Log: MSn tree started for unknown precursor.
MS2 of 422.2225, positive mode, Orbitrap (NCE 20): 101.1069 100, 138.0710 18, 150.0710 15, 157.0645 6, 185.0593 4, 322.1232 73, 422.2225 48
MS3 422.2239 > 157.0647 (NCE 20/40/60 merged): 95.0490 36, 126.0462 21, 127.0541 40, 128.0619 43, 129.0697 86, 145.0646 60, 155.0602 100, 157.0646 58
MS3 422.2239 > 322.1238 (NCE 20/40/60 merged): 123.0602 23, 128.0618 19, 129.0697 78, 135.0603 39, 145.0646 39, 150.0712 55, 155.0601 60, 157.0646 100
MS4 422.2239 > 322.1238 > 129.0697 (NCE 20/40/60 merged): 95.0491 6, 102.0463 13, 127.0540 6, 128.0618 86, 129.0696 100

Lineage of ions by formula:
C25H29FN3O2+ -(C14H20FN3O)-> C11H9O+
C25H29FN3O2+ -(C5H12N2)-> C20H17FNO2+ -(C10H8FNO2)-> C10H9+
- Determine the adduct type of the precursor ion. [M+H]+
- What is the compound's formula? C25H28FN3O2
- SMILES: c1ccc2ccc(OCC(=O)NCC(c3ccc(F)cc3)N3CCN(C)CC3)cc2c1
